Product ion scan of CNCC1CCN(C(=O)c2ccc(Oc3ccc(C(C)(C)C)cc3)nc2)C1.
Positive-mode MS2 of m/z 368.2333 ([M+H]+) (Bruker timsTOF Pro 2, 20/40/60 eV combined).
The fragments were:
254.1190	999
368.2350	941
170.0606	126
198.0556	91
196.0766	43
142.0657	36
160.1129	35
115.0545	29
211.0998	23
